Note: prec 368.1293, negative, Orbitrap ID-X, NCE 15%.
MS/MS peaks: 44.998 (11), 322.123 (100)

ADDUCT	[M+HCOO]-
FORMULA	C15H21N3O3S
PRECURSOR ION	C16H22N3O5S-
FRAGMENTS	322.123 C15H20N3O3S-
NEUTRAL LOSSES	CH2O2 (formic acid from the adduct) to 322.123
GROUPS	amide, alcohol, piperidine, thiazole
SMILES	NC(=O)C1(O)CCN(C(=O)c2scnc2C2CCCC2)CC1
NAME	1-(4-cyclopentyl-1,3-thiazole-5-carbonyl)-4-hydroxypiperidine-4-carboxamide
